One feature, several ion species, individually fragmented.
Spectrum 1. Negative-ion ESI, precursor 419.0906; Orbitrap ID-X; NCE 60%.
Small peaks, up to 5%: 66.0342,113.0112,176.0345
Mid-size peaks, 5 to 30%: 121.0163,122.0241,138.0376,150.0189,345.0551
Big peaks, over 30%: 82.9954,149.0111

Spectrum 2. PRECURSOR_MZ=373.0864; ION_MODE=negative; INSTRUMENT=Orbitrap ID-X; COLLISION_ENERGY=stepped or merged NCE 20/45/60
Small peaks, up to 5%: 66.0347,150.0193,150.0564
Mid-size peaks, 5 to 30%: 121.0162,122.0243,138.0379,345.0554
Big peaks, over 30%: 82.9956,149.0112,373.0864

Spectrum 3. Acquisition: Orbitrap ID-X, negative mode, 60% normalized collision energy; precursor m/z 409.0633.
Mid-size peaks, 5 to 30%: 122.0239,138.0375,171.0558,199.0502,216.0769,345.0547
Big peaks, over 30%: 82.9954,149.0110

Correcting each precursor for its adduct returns 374.0924 from 419.0906 as [M+HCOO]-, 374.0937 from 373.0864 as [M-H]-, 374.0939 from 409.0633 as [M+Cl]-.
formula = C18H18N2O5S
fragments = from the [M-H]- precursor, 345.0554 C16H13N2O5S-, 149.0112 C7H3NO3-, 138.0379 C7H8NS-, 122.0243 C6H4NO2-, 82.9956 C4H3S-
smiles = s1cccc1CN1C(=O)COCC1C(=O)Nc1ccc2c(c1)OCCO2
